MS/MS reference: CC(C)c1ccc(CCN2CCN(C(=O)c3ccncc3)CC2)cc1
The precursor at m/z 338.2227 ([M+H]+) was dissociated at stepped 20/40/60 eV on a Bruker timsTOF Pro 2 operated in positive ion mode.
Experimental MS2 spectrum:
strong (>30%): 105.0701 147.1173 338.2230
medium (5-30%): 91.0543 106.0291 117.0705 119.0859 175.0872
Ion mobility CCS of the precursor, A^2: 190.6
